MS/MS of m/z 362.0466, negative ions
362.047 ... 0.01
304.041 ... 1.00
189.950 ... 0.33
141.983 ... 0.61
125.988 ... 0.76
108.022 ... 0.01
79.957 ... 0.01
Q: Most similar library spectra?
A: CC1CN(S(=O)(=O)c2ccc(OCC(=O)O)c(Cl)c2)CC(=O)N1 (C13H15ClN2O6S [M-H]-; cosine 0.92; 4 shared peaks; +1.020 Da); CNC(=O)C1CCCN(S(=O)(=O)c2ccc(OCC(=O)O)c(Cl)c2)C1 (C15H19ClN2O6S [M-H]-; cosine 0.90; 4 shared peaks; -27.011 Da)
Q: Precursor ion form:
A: [M-H]-
Q: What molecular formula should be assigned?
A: C14H18ClNO6S
Q: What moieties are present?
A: carboxylic acid, methoxy, sulfonamide, benzene ring, aryl chloride
Q: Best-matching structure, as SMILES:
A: COC1CC(N(C)S(=O)(=O)c2ccc(OCC(=O)O)c(Cl)c2)C1
Q: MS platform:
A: Orbitrap ID-X, MSn scans merged into one pseudo-MS2
Q: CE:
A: merged NCE 15/20/40/60
